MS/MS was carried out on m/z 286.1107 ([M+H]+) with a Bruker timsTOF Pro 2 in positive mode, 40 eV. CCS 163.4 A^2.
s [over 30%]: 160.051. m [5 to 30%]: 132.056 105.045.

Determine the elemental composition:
C14H12FN5O
What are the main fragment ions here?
160.051 C8H6N3O+, 132.056 C7H6N3+
Which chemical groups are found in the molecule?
amide; pyridine; pyrazole; pyrimidine; aryl fluoride
Propose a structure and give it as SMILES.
Cc1ccn2ncc(C(=O)NCc3ccc(F)cn3)c2n1
